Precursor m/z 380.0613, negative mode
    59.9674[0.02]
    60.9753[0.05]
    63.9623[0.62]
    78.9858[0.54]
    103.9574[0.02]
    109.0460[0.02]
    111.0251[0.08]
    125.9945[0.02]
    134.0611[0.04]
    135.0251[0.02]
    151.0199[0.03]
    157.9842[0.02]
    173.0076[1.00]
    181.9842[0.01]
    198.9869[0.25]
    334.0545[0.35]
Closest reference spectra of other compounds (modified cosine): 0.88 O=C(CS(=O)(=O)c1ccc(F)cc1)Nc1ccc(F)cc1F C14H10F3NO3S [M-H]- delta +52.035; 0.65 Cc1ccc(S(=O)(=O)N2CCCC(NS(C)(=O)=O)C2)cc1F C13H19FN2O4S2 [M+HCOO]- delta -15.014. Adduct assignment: [M+HCOO]-. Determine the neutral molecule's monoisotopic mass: 335.0628. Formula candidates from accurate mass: C8H16ClF2N5O3S (+0.2 ppm), C16H14FNO4S (+1.0 ppm), C8H18FN3O6S2 (+3.0 ppm), C15H13NO8 (-3.0 ppm), C9H18ClNO10 (+3.5 ppm); 44 CHNOPSFCl formulas within 5 ppm. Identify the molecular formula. C16H14FNO4S. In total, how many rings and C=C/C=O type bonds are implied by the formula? 10. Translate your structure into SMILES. CC(=O)c1cccc(NC(=O)CS(=O)(=O)c2ccc(F)cc2)c1. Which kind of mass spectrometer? Orbitrap ID-X, MSn scans merged into one pseudo-MS2. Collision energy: stepped or merged NCE 15/20/40/60.
